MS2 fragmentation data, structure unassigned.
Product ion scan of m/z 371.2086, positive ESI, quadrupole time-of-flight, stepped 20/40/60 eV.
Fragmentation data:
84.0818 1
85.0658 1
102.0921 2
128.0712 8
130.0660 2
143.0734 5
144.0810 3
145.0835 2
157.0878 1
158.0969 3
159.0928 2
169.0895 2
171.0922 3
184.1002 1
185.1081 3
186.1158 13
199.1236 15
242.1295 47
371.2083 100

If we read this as [M+H]+, the neutral should be 371.2086 - 1.0073 = 370.2013 Da.
Against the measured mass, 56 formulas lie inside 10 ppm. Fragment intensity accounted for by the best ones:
C11H28FN8O3P +2.0 ppm, 93%
C20H26N4O3 +2.2 ppm, 100%
C10H24F2N10O3 +3.3 ppm, 97%
C18H23FN8 -4.5 ppm, 91%
C13H23FN10O2 +6.4 ppm, 100%
Candidate C20H26N4O3 preferred (+2.2 ppm, RDBE 10); candidates such as C13H23FN10O2 achieve the same coverage only with more heteroatom kinds.
Peak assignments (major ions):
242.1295 C14H16N3O+, loss of C6H11NO2
199.1236 C13H15N2+, loss of C7H12N2O3
186.1158 C12H14N2+, loss of C8H13N2O3
128.0712 C6H10NO2+, loss of C14H17N3O
Conclusion: N-{2-[4-(3,5-dimethyl-1H-pyrazol-1-yl)phenyl]ethyl}-2-[3-(hydroxymethyl)pyrrolidin-1-yl]-2-oxoacetamide, C20H26N4O3, c1cc(CCNC(=O)C(=O)N2CCC(CO)C2)ccc1-n1nc(C)cc1C.
